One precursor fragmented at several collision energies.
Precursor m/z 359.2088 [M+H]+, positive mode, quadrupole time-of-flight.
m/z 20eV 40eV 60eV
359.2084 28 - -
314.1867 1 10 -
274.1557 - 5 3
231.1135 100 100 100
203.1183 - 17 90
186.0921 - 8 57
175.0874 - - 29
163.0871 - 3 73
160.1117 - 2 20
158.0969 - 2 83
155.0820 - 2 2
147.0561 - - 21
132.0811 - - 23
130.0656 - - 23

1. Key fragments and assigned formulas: 231.1135 C13H15N2O2+, 203.1183 C12H15N2O+, 186.0921 C12H12NO+, 175.0874 C10H11N2O+, 163.0871 C9H11N2O+, 160.1117 C11H14N+, 158.0969 C11H12N+, 147.0561 C8H7N2O+
2. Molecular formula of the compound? C19H26N4O3
3. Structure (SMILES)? c1cc(C(=O)NC2CCCCNC2=O)ccc1N1CCCC(C(N)=O)C1
